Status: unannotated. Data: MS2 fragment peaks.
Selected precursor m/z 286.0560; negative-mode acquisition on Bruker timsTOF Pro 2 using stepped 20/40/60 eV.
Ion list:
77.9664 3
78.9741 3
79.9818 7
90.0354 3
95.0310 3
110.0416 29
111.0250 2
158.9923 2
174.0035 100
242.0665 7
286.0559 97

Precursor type [M-H]-; M(neutral) = 286.0560 + 1.0073 = 287.0633 Da.
Searched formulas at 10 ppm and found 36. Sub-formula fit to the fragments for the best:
C11H12F2N3O2P -0.8 ppm, 100%
C12H14FNO4S +1.8 ppm, 100%
C8H13F3N3O3P -4.8 ppm, 100%
C12H14FNO4S and C11H12F2N3O2P tie on the fragments. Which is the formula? C12H14FNO4S (+1.8 ppm, RDBE 6).
How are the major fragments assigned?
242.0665 C11H13FNO2S-, loss of carbon dioxide (CO2)
174.0035 C6H5FNO2S-, loss of C6H8O2
79.9818 H2NO2S-, loss of C12H11FO2
78.9741 HNO2S-, loss of C12H12FO2
Fragment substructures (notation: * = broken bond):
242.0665 *C1CCC(NS(=O)(=O)c2ccc(F)cc2)C1
174.0035 *NS(=O)(=O)c1ccc(F)cc1
79.9818 *NS(*)(=O)=O
78.9741 *NS(*)(=O)=O
Structure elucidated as O=C(O)C1CCC(NS(=O)(=O)c2ccc(F)cc2)C1; its formula is C12H14FNO4S.
